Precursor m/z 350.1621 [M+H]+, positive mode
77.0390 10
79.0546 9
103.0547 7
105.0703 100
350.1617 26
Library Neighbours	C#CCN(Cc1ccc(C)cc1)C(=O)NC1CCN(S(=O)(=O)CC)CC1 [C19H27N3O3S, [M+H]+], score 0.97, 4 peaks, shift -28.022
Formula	C19H19N5O2
Fragments	105.0703 C8H9+, 103.0547 C8H7+, 79.0546 C6H7+, 77.0390 C6H5+
Diagnostic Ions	77.0390 = phenyl
Rdbe	13
Smiles	c1cncc(CNC(=O)C(=O)Nc2ccnn2Cc2cccc(C)c2)c1
Instrument	Bruker timsTOF Pro 2
Collision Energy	20/40/60 eV combined
Ccs	193.3
